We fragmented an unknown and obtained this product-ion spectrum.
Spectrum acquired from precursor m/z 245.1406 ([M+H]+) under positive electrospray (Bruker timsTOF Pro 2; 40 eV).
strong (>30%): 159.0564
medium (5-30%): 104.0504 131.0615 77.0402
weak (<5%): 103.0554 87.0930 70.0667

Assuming [M+H]+, what neutral mass results? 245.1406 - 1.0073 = 244.1333 Da.
Of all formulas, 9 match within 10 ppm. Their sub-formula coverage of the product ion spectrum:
C10H17FN4O2 -0.9 ppm, 4%
C5H18ClFN8 +2.6 ppm, 71%
C13H16N4O +3.7 ppm, 96%
C8H16F4N4 +9.1 ppm, 71%
Best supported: C13H16N4O, mass error +3.7 ppm, RDBE 8.
Top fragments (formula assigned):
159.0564 C9H7N2O+, loss of C4H10N2
131.0615 C8H7N2+, loss of C5H10N2O
77.0402 C6H5+, loss of C7H12N4O; phenyl
The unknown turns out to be (3R)-1-(5-methyl-1H-indazole-3-carbonyl)pyrrolidin-3-amine; its formula is C13H16N4O and its SMILES is Cc1ccc2[nH]nc(C(=O)N3CCC(N)C3)c2c1.
